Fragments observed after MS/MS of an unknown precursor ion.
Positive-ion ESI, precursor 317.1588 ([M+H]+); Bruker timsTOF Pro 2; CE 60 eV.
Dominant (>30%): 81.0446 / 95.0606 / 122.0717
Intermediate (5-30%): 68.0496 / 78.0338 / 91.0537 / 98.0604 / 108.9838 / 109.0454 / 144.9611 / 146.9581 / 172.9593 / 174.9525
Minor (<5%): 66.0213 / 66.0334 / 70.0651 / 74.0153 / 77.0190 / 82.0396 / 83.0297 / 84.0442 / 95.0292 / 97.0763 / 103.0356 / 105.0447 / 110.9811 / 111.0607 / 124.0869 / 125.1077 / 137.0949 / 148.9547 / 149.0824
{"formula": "C14H19F3N4O", "name": "4-[2,2-dimethyl-3-(trifluoromethyl)pyrrolidine-1-carbonyl]-N,6-dimethylpyrimidin-2-amine", "smiles": "CC1(C)C(C(F)(F)F)CCN1C(=O)c1cc(C)nc(NC)n1"}
